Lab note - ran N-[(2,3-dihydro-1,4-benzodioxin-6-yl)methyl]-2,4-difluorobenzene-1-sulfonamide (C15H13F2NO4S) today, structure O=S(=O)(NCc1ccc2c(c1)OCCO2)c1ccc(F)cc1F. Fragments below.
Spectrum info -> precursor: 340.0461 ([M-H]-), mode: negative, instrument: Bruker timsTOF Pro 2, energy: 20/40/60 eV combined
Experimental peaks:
MID-SIZE PEAKS [5-30%]: 63.964 [O2S-] / 95.030 [C6H4F-] / 95.033 / 107.015 / 113.021 [C6H3F2-] / 320.040 [C15H11FNO4S-]
BIG PEAKS [>30%]: 158.992 [C6H4FO2S-] / 340.046 [C15H12F2NO4S-]
Ion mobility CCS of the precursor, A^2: 174.5
